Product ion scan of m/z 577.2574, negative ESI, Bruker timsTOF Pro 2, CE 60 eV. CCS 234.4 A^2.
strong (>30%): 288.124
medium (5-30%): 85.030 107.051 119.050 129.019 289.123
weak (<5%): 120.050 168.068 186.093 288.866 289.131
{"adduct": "[2M-H]-", "formula": "C16H19NO4", "fragments": "288.124 C16H18NO4-, 186.093 C12H12NO-, 168.068 C8H10NO3-, 119.050 C8H7O-, 107.051 C7H7O-, 85.030 C4H5O2-", "rdbe": "8", "groups": "carboxylic acid; amide; benzene ring; morpholine", "smiles": "c1ccccc1C1CN(C(=O)C2CC2C(=O)O)CC(C)O1"}
